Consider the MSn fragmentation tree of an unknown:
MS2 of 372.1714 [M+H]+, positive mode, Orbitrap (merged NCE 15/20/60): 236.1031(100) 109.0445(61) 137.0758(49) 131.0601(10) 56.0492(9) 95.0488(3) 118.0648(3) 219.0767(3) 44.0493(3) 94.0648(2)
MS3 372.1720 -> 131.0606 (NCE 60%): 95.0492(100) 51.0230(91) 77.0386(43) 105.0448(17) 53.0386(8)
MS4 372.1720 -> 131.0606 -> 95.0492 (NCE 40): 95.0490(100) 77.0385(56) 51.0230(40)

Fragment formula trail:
C20H23FN3O3+ -(C12H16FNO3)-> C8H7N2+
Q: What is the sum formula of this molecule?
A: C20H22FN3O3
Q: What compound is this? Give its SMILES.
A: CC(C)(NCC(O)Cn1c(-c2ccccc2)noc1=O)c1cccc(F)c1
